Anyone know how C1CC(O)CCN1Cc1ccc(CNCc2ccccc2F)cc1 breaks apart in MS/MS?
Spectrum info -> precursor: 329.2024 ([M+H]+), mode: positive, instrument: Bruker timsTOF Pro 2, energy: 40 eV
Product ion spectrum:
strong (>30%): 109.045 [C7H6F+]
medium (5-30%): 228.119 [C15H15FN+] 105.070 [C8H9+] 119.073 [C8H9N+]
weak (<5%): 199.092 [C14H12F+] 123.060 [C8H8F+] 136.056 [C8H7FN+] 137.064 [C8H8FN+] 103.055 [C8H7+] 179.086 [C14H11+]
